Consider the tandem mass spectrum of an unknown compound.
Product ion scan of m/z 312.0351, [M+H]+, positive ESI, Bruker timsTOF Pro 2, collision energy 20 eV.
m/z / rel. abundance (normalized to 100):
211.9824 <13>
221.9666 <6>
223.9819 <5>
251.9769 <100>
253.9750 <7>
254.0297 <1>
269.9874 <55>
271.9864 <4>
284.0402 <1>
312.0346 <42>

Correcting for [M+H]+, the parent compound comes out at 312.0351 - 1.0073 = 311.0278 Da.
The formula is C12H14BrN3O2 (+2.8 ppm, RDBE 7).
Here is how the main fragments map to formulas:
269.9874 C9H9BrN3O2+, loss of propene (C3H6)
251.9769 C9H7BrN3O+, loss of C3H8O
223.9819 C8H7BrN3+, loss of C4H8O2
221.9666 C8H5BrN3+, loss of C4H10O2
211.9824 C7H7BrN3+, loss of C5H8O2
Explained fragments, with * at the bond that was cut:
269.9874 *OCC(=O)Nc1cc(Br)c2cc[nH]c2n1
251.9769 *CC(=O)Nc1cc(Br)c2cc[nH]c2n1
211.9824 *Nc1cc(Br)c2cc[nH]c2n1
The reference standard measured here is N-{4-bromo-1H-pyrrolo[2,3-b]pyridin-6-yl}-2-(propan-2-yloxy)acetamide, C12H14BrN3O2, CC(C)OCC(=O)Nc1cc(Br)c2cc[nH]c2n1.
